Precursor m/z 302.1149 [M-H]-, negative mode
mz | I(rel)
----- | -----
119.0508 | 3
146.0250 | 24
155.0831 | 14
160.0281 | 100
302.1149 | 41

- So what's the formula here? C15H17N3O4
- From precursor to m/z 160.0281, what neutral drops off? C7H12NO2
- What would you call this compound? 2-(1,4-dioxo-1,2,3,4-tetrahydrophthalazin-2-yl)-N-[(oxolan-3-yl)methyl]acetamide
- Putative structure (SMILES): O=C(Cn1[nH]c(=O)c2ccccc2c1=O)NCC1CCOC1
- Instrument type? Bruker timsTOF Pro 2
- CE: stepped 20/40/60 eV
- CCS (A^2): 173.4
